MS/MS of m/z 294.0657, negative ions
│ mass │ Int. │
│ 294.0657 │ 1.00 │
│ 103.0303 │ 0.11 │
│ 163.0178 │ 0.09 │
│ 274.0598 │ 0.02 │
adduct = [M-H]-
formula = C14H9F4N3
smiles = N#Cc1ccc(NCc2cc(F)cc(C(F)(F)F)c2)cn1
instrument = Orbitrap ID-X
collision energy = 20% (normalized)
